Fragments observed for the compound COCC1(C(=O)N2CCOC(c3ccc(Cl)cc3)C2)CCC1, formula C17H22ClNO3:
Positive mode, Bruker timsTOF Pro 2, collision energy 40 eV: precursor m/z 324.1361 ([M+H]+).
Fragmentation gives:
67.0549:35 95.0494:25 99.0813:100 110.0989:3 125.0179:6 127.0545:5 128.0606:4 130.0648:6 139.0323:7 145.0894:3 151.0300:7 162.0116:4 163.0330:5 178.0432:3 180.0561:4 196.0532:4 198.0692:5 264.1150:3 265.1183:4 292.1100:4
